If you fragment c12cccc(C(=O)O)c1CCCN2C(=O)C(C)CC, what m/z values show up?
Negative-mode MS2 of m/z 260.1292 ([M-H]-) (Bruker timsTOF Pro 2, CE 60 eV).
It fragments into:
132.082|0.09 (C9H10N-)
131.075|0.07 (C9H9N-)
130.067|0.41 (C9H8N-)
128.052|0.36 (C9H6N-)
116.053|0.21 (C8H6N-)
115.056|1.00 (C9H7-)
104.051|0.05 (C7H6N-)
103.057|0.23 (C8H7-)
101.039|0.10 (C8H5-)
100.076|0.04 (C5H10NO-)
90.035|0.14 (C6H4N-)
Ion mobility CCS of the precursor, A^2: 167.5
